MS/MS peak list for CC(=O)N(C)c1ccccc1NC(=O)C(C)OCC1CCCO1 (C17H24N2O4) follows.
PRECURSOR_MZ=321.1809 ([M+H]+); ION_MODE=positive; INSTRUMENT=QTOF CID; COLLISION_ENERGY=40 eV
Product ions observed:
67.055 : 18% C5H7+; 85.065 : 87% C5H9O+; 108.069 : 12%; 119.061 : 21% C7H7N2+; 120.068 : 12% C7H8N2+; 121.076 : 3% C7H9N2+; 123.092 : 40% C7H11N2+; 133.077 : 7% C8H9N2+; 134.084 : 5% C8H10N2+; 147.093 : 14% C9H11N2+; 149.108 : 100% C9H13N2+; 159.093 : 47% C10H11N2+; 162.080 : 4% C9H10N2O+; 165.102 : 6% C9H13N2O+; 177.103 : 16% C10H13N2O+; 195.113 : 3% C10H15N2O2+
